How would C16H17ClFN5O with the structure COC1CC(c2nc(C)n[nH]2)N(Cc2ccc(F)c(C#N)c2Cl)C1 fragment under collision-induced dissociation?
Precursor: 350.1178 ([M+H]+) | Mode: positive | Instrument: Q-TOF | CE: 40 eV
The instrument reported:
84.056:5; 134.072:4; 168.002:100; 235.044:43; 267.071:21
